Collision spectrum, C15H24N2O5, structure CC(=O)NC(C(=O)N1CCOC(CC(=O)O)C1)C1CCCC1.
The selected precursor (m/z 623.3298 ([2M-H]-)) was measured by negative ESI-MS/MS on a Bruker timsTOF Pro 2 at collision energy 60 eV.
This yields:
142.0880 = 39 = C7H12NO2-;
144.0672 = 20 = C6H10NO3-;
166.0867 = 90 = C9H12NO2-;
184.0982 = 100 = C9H14NO3-;
185.1304 = 10 = C9H17N2O2-;
227.1398 = 6 = C11H19N2O3-
